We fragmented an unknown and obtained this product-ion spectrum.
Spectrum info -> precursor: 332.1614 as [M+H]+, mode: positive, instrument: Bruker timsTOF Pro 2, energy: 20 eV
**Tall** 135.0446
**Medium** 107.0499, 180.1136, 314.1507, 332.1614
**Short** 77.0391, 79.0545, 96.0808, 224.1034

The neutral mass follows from [M+H]+ as 332.1614 - 1.0073 = 331.1541 Da.
10 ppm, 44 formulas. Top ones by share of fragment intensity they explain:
C14H22FN3O5 -0.7 ppm, 100%
C10H21N9O2S +0.7 ppm, 100%
C15H26NO5P -2.2 ppm, 100%
C17H21N3O4 +2.8 ppm, 100%
C15H18FN7O -4.7 ppm, 100%
Rather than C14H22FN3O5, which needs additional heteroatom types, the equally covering C17H21N3O4 is selected (+2.8 ppm, RDBE 9).
Fragment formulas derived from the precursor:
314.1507 C17H20N3O3+, loss of water (H2O)
180.1136 C9H14N3O+, loss of C8H8O3
135.0446 C8H7O2+, loss of C9H15N3O2
107.0499 C7H7O+, loss of C10H15N3O3
Proposed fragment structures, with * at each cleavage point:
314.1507 *C1(Cc2nc(C)no2)CCCN(C(=O)c2ccoc2C2CC2)C1
180.1136 *N1CCCC(*)(Cc2nc(C)no2)C1
135.0446 *C(=O)c1ccoc1C1CC1
107.0499 *c1ccoc1C1CC1
Formula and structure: C17H21N3O4; Cc1noc(CC2(O)CCCN(C(=O)c3ccoc3C3CC3)C2)n1
Can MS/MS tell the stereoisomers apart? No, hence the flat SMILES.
